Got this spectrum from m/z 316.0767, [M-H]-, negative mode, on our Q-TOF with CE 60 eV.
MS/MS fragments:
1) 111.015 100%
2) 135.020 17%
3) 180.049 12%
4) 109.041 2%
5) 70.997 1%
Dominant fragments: 180.049 C9H10NOS-, 135.020 C6H3N2O2-, 111.015 C5H5NS-
What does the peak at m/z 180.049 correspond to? C9H10NOS-
Determine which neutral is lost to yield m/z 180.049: C6H4N2O2
Molecular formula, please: C15H15N3O3S
Unsaturation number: 10
Does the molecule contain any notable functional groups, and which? amide; phenol; pyridine; thiophene
Putative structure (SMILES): Cc1cc(NC(=O)C2CC2)sc1C(=O)Nc1ncccc1O
